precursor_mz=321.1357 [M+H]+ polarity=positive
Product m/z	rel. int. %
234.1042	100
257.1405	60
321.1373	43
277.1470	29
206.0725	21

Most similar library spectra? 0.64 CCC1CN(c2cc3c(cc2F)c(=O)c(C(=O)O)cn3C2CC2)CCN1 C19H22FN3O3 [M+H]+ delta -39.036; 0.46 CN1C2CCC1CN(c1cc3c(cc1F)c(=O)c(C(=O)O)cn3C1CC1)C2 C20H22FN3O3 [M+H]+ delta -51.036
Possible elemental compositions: C15H17FN4O3 (-0.1 ppm), C13H19F3N4S (+0.5 ppm), C9H23Cl2FN6O (-3.2 ppm); 25 CHNOPSFCl formulas within 5 ppm
Predicted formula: C15H17FN4O3
Precursor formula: C15H18FN4O3+
Q: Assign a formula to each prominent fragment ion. 277.1470 C14H18FN4O+, 234.1042 C12H13FN3O+, 206.0725 C10H9FN3O+
What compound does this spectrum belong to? enoxacin
SMILES: C1CNCCN1c1nc2c(cc1F)c(=O)c(C(=O)O)cn2CC
MS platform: Orbitrap ID-X
CE: NCE 30%
